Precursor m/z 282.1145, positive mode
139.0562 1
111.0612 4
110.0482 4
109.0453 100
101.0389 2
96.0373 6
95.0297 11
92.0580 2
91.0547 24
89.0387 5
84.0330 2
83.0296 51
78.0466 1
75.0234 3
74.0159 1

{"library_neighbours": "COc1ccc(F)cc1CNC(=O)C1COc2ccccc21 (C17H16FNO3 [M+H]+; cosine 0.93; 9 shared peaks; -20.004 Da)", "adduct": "[M+H]+", "candidate_formulas": "C14H16FNO4 (+3.2 ppm), C12H18F3NOS (+3.9 ppm), C10H21ClN3O2P (+4.4 ppm), C11H20FNO4S (-8.8 ppm); 25 CHNOPSFCl formulas within 10 ppm", "formula": "C14H16FNO4", "fragments": "111.0612 C7H8F+; 109.0453 C7H6F+; 96.0373 C6H5F+; 95.0297 C6H4F+; 91.0547 C7H7+; 89.0387 C7H5+; 83.0296 C5H4F+", "smiles": "Cc1ccc(F)c(OCC(=O)N(CC(=O)O)C2CC2)c1", "instrument": "Bruker timsTOF Pro 2", "collision_energy": "60 eV", "ccs": "162.6"}
